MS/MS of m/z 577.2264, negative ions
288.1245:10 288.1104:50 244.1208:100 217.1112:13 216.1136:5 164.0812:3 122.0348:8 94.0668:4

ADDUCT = [2M-H]-
FORMULA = C13H15N5O3
FRAGMENTS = 288.1104 C13H14N5O3-; 244.1208 C12H14N5O-; 164.0812 C8H10N3O-; 122.0348 C5H4N3O-
GROUPS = carboxylic acid, amide, pyrazole
SMILES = OC(=O)Cn1cc(NC(=O)c2c(C3CC3)cnn2C)cn1
INSTRUMENT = Bruker timsTOF Pro 2
COLLISION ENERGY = 40 eV
CCS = 225.0
